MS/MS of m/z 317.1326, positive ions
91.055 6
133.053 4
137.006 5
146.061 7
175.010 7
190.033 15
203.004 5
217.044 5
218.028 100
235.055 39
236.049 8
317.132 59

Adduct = [M+H]+
Formula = C17H20N2O2S
Fragments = 235.055 C11H11N2O2S+, 218.028 C11H8NO2S+, 217.044 C11H9N2OS+, 203.004 C10H5NO2S+, 190.033 C10H8NOS+, 175.010 C9H5NOS+, 91.055 C7H7+
Smiles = COc1ccccc1-c1nc(C(=O)NC2CCCCC2)cs1
Name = N-cyclohexyl-2-(2-methoxyphenyl)-1,3-thiazole-4-carboxamide
Instrument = Bruker timsTOF Pro 2
Collision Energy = stepped 20/40/60 eV
Ccs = 178.9
